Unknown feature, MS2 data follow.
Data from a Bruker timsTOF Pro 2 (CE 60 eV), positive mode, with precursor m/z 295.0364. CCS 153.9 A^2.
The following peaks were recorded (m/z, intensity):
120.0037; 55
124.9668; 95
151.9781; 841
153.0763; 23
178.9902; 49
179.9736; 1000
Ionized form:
[M+H]+
Formula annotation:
C10H9F3N2O3S
SMILES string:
O=C(NCC1(C(=O)O)CC1)c1ncsc1C(F)(F)F
